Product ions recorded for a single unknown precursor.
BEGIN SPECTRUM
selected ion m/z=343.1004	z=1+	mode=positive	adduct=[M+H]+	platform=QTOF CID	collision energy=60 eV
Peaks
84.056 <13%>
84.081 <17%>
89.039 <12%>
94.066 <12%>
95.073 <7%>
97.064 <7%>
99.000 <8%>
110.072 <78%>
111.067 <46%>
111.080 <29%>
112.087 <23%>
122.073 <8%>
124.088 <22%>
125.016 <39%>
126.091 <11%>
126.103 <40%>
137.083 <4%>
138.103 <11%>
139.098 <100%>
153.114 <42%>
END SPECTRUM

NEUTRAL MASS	342.0917
PRECURSOR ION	C14H20ClN4O2S+
FRAGMENTS	153.114 C7H13N4+; 139.098 C6H11N4+; 126.103 C6H12N3+; 111.067 C4H7N4+; 110.072 C5H8N3+
DIAGNOSTIC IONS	125.016 = chlorobenzyl
FORMULA	C14H19ClN4O2S
RDBE	7
GROUPS	sulfonamide, benzene ring, aryl chloride
SMILES	Cc1ccc(Cl)c(S(=O)(=O)NCc2nnc(C(C)C)n2C)c1
NAME	2-chloro-5-methyl-N-{[4-methyl-5-(propan-2-yl)-4H-1,2,4-triazol-3-yl]methyl}benzene-1-sulfonamide
